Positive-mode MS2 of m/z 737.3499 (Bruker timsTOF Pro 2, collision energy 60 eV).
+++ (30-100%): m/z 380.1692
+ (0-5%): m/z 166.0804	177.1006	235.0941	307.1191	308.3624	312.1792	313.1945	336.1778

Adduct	[2M+Na]+
Formula	C18H23N5O3
Groups	carboxylic acid, amide, tertiary amine, benzene ring, piperidine
Smiles	CN(C)C(=O)C1CCC(C(=O)O)N(Cc2ncn(-c3ccccc3)n2)C1
Name	5-(dimethylcarbamoyl)-1-[(1-phenyl-1H-1,2,4-triazol-3-yl)methyl]piperidine-2-carboxylic acid
